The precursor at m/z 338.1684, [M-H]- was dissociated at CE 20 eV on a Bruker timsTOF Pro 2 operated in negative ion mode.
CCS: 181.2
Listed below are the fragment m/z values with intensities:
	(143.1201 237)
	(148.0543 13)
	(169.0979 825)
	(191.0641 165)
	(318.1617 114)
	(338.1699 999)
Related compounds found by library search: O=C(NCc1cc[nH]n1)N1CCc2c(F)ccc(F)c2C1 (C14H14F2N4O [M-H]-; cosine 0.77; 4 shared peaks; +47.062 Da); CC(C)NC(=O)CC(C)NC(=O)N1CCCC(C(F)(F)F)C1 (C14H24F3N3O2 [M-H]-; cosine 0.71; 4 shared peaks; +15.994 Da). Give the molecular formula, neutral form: C17H23F2N3O2. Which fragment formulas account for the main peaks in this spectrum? 318.1617 C17H21FN3O2-; 169.0979 C8H13N2O2-; 143.1201 C7H15N2O-. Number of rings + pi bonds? 7. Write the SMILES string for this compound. CC(C)(C)C(=O)NCCNC(=O)N1CCc2c(F)ccc(F)c2C1.
